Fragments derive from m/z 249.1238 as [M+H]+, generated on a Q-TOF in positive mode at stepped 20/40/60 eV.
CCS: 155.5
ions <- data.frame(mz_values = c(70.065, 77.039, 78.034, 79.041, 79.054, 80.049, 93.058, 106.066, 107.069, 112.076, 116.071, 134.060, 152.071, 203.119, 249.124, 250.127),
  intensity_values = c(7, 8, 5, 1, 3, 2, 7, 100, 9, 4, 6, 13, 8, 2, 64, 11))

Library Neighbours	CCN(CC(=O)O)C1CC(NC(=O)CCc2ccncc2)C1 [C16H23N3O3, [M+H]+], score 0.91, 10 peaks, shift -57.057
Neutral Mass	248.1161
Formula	C13H16N2O3
Fragments	134.060 C8H8NO+; 106.066 C7H8N+; 77.039 C6H5+
Smiles	O=C(O)C1CCCN1C(=O)CCc1ccncc1
